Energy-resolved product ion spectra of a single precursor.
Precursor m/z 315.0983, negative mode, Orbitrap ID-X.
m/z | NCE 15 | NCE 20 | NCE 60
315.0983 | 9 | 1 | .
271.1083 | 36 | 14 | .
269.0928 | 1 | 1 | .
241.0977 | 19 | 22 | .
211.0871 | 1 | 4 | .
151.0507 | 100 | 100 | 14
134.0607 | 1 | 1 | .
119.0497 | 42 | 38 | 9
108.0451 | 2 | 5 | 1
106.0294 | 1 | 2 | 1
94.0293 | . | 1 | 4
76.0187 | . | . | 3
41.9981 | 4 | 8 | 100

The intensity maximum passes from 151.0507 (C7H7N2O2-) at low energy to 41.9981 (CNO-) at high energy.
Q: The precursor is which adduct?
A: [M-H]-
Q: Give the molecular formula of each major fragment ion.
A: 271.1083 C15H15N2O3-, 241.0977 C14H13N2O2-, 151.0507 C7H7N2O2-, 119.0497 C8H7O-, 41.9981 CNO-
Q: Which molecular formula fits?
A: C16H16N2O5
Q: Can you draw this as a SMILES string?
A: C(NC(=O)c1ccc(OC)nc1)c1ccc(OC)c(C(=O)O)c1
